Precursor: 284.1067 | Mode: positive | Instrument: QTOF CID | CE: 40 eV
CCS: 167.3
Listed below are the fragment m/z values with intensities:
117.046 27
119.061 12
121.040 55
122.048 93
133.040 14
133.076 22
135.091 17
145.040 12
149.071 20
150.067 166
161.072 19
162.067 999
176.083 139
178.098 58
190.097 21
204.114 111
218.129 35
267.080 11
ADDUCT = [M+H]+
FORMULA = C12H17N3O3S
SMILES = CC1CN(c2ccc(C(N)=O)cn2)CC(C)S1(=O)=O
